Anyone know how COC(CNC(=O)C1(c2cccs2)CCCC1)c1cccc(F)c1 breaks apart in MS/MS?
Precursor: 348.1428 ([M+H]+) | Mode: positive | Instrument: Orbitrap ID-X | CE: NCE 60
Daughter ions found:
ions <- data.frame(m_z = c(67.0539, 85.0104, 97.0104, 151.0576),
  intensity = c(0.411, 0.032, 0.793, 1.000))
